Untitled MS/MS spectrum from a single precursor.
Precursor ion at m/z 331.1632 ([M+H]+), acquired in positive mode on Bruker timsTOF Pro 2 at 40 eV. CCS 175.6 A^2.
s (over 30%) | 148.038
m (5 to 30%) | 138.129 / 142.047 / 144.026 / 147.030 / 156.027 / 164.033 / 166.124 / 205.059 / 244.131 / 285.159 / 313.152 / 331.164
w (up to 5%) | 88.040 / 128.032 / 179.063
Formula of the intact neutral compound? C16H21F3N2O2
What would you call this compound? N-[(1-hydroxycycloheptyl)methyl]-N-methyl-3-(trifluoromethyl)pyridine-4-carboxamide
Assigned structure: CN(CC1(O)CCCCCC1)C(=O)c1ccncc1C(F)(F)F
